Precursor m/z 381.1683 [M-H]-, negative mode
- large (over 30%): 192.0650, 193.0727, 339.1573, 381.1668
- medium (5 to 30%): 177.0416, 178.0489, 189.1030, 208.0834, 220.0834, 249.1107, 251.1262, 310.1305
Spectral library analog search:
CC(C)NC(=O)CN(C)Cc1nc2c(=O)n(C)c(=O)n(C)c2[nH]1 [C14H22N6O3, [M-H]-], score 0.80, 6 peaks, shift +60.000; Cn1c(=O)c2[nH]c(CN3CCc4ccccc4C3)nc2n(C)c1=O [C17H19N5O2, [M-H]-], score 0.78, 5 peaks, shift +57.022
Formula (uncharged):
C19H22N6O3
What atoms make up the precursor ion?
C19H21N6O3-
Canonical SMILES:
Cn1c(=O)c2nc(CN3CCNC(=O)CC3c3ccccc3)[nH]c2n(C)c1=O
MS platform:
Bruker timsTOF Pro 2
Collision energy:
40 eV
CCS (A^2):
194.2
